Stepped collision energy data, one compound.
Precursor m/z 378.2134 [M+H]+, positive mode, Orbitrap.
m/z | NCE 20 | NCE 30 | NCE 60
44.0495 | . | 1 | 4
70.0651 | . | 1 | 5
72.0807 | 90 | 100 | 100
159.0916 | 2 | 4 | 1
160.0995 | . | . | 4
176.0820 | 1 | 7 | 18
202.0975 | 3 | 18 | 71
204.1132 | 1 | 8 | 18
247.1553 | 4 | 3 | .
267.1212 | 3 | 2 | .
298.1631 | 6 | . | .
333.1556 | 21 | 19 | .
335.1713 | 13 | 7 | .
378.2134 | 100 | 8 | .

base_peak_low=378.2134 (C18H28N5O4+); base_peak_high=72.0807 (C4H10N+)
fragments: 335.1713 C16H23N4O4+, 333.1556 C16H21N4O4+, 204.1132 C11H14N3O+, 202.0975 C11H12N3O+, 176.0820 C9H10N3O+, 72.0807 C4H10N+
formula: C18H27N5O4
smiles: COC(=O)C1CN(C(=O)NCc2ccnc(N3CCN(C)CC3)c2)CCO1
